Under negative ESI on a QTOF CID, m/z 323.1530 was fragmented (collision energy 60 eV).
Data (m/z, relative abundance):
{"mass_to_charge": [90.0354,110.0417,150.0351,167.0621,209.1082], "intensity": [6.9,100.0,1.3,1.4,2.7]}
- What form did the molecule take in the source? [M-H]-
- Which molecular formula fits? C15H21FN4O3
- Exam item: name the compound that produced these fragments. 2-(carbamoylamino)-N-{[(4-fluorophenyl)carbamoyl]methyl}-N-(propan-2-yl)propanamide
- Canonical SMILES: CC(NC(N)=O)C(=O)N(CC(=O)Nc1ccc(F)cc1)C(C)C
